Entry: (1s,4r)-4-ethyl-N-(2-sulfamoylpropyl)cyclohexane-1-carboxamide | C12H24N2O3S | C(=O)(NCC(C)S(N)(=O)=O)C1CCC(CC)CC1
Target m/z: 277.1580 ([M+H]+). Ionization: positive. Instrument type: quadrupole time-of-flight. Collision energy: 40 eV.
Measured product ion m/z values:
peak 67.056 / 2 = C5H7+;
peak 69.071 / 100 = C5H9+;
peak 83.086 / 2 = C6H11+;
peak 111.117 / 53 = C8H15+;
peak 139.052 / 6 = C3H11N2O2S+;
peak 196.167 / 3
Ion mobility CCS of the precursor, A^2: 166.9
